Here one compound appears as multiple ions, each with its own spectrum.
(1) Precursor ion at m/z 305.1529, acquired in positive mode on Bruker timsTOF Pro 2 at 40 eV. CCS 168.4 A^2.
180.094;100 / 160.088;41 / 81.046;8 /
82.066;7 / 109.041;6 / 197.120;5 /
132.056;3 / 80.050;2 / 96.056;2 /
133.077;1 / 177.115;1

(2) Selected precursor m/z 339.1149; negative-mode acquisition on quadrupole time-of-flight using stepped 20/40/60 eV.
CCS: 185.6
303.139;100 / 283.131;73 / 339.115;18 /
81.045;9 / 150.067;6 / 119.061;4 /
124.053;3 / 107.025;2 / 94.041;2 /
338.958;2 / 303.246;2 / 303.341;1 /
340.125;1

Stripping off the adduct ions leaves 304.1456 from 305.1529 as [M+H]+, 304.1455 from 339.1149 as [M+Cl]-.
formula	C14H17FN6O
fragments	from the [M+Cl]- precursor, 303.139 C14H16FN6O-; 283.131 C14H15N6O-; 150.067 C7H8N3O-; 119.061 C7H7N2-; 81.045 C4H5N2-
smiles	O=C(Cc1ccn[nH]1)NCC1CC(F)CN1c1cccnn1
name	N-{[(2S,4S)-4-fluoro-1-(pyridazin-3-yl)pyrrolidin-2-yl]methyl}-2-(1H-pyrazol-5-yl)acetamide
